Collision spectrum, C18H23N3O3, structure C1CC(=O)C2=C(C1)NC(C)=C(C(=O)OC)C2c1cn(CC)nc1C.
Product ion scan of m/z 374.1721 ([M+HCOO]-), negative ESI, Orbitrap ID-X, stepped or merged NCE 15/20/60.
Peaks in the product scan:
mz,intensity
81.0451,26
109.0764,7
158.0601,4
159.0680,11
160.0758,3
203.0577,8
218.0812,24
328.1666,100
